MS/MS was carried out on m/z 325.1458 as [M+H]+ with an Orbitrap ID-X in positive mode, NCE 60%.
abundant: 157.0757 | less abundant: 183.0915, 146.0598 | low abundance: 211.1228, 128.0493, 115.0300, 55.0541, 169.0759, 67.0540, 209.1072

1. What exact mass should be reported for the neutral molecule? 324.1386
2. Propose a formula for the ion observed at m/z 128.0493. C9H6N+
3. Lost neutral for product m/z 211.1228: C4H3FN2O
4. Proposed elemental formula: C18H17FN4O
5. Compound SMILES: Fc1cnc(OC2CCN(c3ccc4ccccc4n3)CC2)nc1
